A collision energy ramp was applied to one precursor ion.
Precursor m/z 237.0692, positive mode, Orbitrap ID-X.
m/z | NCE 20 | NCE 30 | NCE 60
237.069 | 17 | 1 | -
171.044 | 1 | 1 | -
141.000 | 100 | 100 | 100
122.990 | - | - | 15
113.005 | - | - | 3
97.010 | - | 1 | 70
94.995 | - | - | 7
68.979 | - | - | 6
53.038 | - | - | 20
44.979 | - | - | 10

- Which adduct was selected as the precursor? [M+H]+
- Assigned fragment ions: 141.000 C6H5O2S+; 122.990 C6H3OS+; 97.010 C5H5S+
- Which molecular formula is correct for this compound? C11H12N2O2S
- Superclass/class: Thiophenes / Thiophene carboxylic acids and derivatives
- Molecular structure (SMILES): Cc1cc(C)n(Cc2csc(C(=O)O)c2)n1
